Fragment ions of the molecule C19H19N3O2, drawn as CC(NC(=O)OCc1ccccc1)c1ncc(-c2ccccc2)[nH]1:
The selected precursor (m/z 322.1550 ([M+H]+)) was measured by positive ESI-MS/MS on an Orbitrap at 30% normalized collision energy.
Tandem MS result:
91.0538, 73; 171.0914, 100; 235.1233, 4;
261.1386, 28; 322.1541, 3
